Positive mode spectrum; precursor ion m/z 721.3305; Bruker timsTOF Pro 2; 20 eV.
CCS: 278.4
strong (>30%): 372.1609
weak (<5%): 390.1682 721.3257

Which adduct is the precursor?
[2M+Na]+
Q: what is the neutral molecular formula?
C19H27NO3S
Main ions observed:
372.1609 C19H27NNaO3S+
